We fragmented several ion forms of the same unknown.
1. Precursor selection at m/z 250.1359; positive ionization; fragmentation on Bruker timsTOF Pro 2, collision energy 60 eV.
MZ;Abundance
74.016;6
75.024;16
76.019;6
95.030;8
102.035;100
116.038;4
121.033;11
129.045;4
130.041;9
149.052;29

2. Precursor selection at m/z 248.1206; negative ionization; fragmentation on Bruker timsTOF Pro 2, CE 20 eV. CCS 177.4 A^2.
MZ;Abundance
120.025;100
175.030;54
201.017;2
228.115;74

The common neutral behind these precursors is 249.1286 from 250.1359 as [M+H]+, 249.1279 from 248.1206 as [M-H]-.
Which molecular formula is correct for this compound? C13H16FN3O
Main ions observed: from the [M-H]- precursor, 228.115 C13H14N3O-; 120.025 C7H3FN-
Compound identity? N-(butan-2-yl)-2-[(4-cyano-2-fluorophenyl)amino]acetamide
Structure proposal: CCC(C)NC(=O)CNc1ccc(C#N)cc1F
